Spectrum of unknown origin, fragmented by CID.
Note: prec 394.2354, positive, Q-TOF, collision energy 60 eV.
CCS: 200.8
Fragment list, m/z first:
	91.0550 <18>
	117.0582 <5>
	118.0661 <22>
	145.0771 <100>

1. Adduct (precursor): [M+H]+
2. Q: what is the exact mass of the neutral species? 393.2277
3. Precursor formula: C21H28N7O+
4. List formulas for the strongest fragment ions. 145.0771 C9H9N2+
5. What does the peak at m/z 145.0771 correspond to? C9H9N2+
6. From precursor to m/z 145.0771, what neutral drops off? C12H19N5O
7. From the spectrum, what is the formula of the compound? C21H27N7O
8. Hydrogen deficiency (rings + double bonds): 12
9. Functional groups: amide; secondary amine; aniline nitrogen; benzene ring; pyrrolidine; pyrazole; pyrimidine
10. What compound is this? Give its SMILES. CNC(=O)c1nc(C)c(C)c(N2CCC(NCc3nn(C)c4ccccc34)C2)n1
